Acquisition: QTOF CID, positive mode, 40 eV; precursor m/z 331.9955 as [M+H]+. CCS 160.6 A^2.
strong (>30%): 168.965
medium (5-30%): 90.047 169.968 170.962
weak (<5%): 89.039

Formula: C12H14BrNO3S
Smiles: C(=C)CNC(=O)CS(=O)(=O)Cc1ccc(Br)cc1
Name: 2-[(4-bromophenyl)methanesulfonyl]-N-(prop-2-en-1-yl)acetamide
